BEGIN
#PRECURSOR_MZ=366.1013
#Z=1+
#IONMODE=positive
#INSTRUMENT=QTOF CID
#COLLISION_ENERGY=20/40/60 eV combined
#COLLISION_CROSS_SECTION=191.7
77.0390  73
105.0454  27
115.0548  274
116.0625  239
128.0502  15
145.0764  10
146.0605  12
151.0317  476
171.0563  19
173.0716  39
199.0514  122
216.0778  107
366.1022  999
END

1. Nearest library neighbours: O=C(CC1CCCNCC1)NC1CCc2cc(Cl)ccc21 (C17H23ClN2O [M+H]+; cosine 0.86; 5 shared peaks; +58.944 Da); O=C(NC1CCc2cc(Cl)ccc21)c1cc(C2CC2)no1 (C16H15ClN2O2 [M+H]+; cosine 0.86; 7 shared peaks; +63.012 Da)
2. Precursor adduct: [M+H]+
3. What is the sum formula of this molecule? C20H16ClN3O2
4. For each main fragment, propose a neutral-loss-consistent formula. 173.0716 C10H9N2O+; 151.0317 C9H8Cl+; 116.0625 C9H8+; 115.0548 C9H7+; 77.0390 C6H5+
5. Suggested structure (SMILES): c1(-n2nc(C(=O)NC3CCc4c(Cl)cccc43)ccc2=O)ccccc1
6. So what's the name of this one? N-(4-chloro-2,3-dihydro-1H-inden-1-yl)-6-oxo-1-phenyl-1,6-dihydropyridazine-3-carboxamide
